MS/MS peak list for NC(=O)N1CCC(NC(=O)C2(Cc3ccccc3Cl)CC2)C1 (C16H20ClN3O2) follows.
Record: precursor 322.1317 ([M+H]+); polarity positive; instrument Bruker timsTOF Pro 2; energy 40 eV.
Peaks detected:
| m/z | rel. int. |
|---|---|
| 165.047 | 100 |
| 130.078 | 85 |
| 129.070 | 53 |
| 125.016 | 45 |
| 305.106 | 31 |
| 193.041 | 24 |
| 151.032 | 12 |
| 192.057 | 9 |
| 115.055 | 7 |
| 180.091 | 5 |
| 127.056 | 4 |
| 116.062 | 4 |
| 137.016 | 3 |
| 128.063 | 3 |
| 163.031 | 3 |
